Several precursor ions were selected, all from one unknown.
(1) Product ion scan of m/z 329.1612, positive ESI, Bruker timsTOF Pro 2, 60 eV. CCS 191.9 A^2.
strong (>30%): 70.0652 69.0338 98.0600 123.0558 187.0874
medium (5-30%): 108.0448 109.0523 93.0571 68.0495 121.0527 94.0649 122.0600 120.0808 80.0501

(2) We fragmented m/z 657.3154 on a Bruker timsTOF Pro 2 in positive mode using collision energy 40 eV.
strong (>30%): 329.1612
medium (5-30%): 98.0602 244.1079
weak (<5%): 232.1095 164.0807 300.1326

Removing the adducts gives 328.1539 from 329.1612 as [M+H]+, 328.1541 from 657.3154 as [2M+H]+.
Formula: C17H20N4O3
Fragments: from the [M+H]+ precursor, 187.0874 C11H11N2O+, 123.0558 C6H7N2O+, 98.0600 C5H8NO+, 70.0652 C4H8N+, 69.0338 C4H5O+
Smiles: O=C(Nc1ccc(OCc2noc(C3CC3)n2)cc1)C1CCNC1
